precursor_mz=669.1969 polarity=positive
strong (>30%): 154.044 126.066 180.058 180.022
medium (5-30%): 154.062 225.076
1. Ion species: [2M+H]+
2. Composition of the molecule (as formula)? C14H15ClN6O2
3. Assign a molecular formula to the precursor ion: C28H31Cl2N12O4+
4. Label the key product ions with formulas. 180.058 C10H11ClN+, 180.022 C9H7ClNO+, 154.044 C8H9ClN+
5. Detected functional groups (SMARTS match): amide, benzene ring, aryl chloride
6. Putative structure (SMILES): n1ncn(CC(=O)NC(C)C(=O)N2CCc3ccc(Cl)cc32)n1
7. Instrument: Bruker timsTOF Pro 2
8. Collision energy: 60 eV
9. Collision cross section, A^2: 231.0
